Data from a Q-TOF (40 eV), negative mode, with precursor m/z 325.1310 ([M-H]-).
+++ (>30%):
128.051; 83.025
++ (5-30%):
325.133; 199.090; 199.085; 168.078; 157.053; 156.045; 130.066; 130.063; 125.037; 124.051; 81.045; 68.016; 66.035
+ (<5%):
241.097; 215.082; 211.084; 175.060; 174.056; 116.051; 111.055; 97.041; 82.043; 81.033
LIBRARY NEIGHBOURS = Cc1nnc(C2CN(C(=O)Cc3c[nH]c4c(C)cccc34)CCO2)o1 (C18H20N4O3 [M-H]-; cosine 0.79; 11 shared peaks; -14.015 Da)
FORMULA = C17H18N4O3
FRAGMENTS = 168.078 C7H10N3O2-, 128.051 C9H6N-, 83.025 C3H3N2O-
SMILES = Cc1nnc(C2CN(C(=O)Cc3c[nH]c4ccccc34)CCO2)o1
